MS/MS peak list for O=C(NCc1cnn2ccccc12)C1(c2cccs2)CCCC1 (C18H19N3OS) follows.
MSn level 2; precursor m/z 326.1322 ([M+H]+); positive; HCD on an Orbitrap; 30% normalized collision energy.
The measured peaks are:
tall [30-100%] at m/z 131.0601 [C8H7N2+].
medium [5-30%] at m/z 119.0601 [C7H7N2+] 174.0662 [C9H8N3O+].
short [0-5%] at m/z 119.0853 151.0574 [C9H11S+] 153.0730 [C9H13S+] 326.1320 [C18H20N3OS+].
